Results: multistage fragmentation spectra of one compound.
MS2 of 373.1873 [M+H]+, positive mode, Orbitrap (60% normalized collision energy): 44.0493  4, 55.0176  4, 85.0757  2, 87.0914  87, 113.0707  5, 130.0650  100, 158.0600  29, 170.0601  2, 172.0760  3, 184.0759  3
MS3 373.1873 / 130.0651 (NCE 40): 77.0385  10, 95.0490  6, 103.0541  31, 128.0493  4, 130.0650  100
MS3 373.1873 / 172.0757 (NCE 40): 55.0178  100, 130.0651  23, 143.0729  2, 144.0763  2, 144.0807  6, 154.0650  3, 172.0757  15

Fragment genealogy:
C19H25N4O4+, minus C10H17N3O4 gives C9H8N+
C19H25N4O4+, minus C8H15N3O3 gives C11H10NO+
Neutral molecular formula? C19H24N4O4
How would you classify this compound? Indoles and derivatives / Tryptamines and derivatives
Best-matching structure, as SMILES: O=C(O)CCNC(=O)N1CCN(C(=O)CCc2c[nH]c3ccccc23)CC1
